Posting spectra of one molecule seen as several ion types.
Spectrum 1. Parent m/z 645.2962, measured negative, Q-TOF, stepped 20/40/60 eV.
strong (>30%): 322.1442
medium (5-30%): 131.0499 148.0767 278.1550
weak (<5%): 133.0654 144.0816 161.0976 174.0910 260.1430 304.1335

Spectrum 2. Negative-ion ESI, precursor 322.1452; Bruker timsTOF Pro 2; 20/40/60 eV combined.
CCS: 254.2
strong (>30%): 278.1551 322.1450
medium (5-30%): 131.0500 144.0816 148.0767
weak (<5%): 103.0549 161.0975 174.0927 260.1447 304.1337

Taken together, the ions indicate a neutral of 323.1517 from 645.2962 as [2M-H]-, 323.1525 from 322.1452 as [M-H]-.
Composition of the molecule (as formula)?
C20H21NO3
What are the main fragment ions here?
from the [M-H]- precursor, 278.1551 C19H20NO-; 260.1447 C19H18N-; 148.0767 C9H10NO-; 144.0816 C10H10N-; 131.0500 C9H7O-
Inferred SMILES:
CCC1c2ccccc2CN1C(=O)CCc1ccccc1C(=O)O
What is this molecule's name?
2-[3-(1-ethyl-2,3-dihydro-1H-isoindol-2-yl)-3-oxopropyl]benzoic acid
